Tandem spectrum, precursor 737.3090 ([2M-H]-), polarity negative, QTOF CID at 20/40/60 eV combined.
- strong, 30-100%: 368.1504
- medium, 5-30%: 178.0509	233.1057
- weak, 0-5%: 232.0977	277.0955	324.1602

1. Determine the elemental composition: C21H23NO5
2. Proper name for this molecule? 1-[4-(benzyloxy)-3-methoxybenzoyl]-3-methylpyrrolidine-3-carboxylic acid
3. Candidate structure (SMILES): COc1cc(C(=O)N2CCC(C)(C(=O)O)C2)ccc1OCc1ccccc1
